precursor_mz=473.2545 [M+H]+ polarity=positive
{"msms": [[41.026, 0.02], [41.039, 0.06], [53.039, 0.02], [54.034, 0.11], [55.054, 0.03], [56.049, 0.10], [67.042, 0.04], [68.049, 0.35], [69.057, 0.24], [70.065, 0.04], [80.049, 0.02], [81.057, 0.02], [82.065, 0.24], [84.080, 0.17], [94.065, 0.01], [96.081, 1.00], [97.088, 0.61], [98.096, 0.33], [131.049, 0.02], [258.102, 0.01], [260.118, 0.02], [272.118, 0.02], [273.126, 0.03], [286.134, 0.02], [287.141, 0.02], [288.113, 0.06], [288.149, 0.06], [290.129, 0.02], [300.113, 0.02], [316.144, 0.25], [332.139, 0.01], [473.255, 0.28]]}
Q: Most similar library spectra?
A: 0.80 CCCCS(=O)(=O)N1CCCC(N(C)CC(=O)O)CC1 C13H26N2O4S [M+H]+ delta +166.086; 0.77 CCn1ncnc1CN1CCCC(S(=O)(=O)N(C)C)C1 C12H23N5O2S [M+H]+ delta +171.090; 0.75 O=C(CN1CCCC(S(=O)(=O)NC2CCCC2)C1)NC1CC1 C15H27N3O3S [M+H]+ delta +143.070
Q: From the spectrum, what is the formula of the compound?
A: C28H32N4O3
Q: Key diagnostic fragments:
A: 70.065 = pyrrolinium (proline/pyrrolidine immonium)
Q: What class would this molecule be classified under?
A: Benzenoids > Phenol ethers
Q: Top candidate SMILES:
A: C1=CCOCc2cc(ccc2OCCN2CCCC2)Nc2nccc(n2)-c2cccc(c2)COC1
Q: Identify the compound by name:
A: Pacritinib
Q: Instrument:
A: Orbitrap ID-X, MSn scans merged into one pseudo-MS2
Q: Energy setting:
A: NCE 20/40/45/60 merged
